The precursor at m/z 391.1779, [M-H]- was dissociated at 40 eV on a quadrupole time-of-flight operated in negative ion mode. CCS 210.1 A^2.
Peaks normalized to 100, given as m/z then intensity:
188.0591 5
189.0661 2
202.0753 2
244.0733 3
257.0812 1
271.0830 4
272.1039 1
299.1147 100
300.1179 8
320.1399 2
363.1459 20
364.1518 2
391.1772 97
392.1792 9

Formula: C22H24N4O3
Name: 7-(4-benzylpiperazine-1-carbonyl)-3-ethyl-1,2,3,4-tetrahydroquinazoline-2,4-dione
Smiles: CCn1c(=O)[nH]c2cc(C(=O)N3CCN(Cc4ccccc4)CC3)ccc2c1=O
